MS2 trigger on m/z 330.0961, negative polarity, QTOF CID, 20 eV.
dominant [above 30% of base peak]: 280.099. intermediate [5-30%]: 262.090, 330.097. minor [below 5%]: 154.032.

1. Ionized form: [M-H]-
2. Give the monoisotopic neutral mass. 331.1031
3. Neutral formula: C15H16F3NO4
4. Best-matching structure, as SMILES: O=C(NC1CCC(C(=O)O)CC1)c1ccc(F)cc1OC(F)F
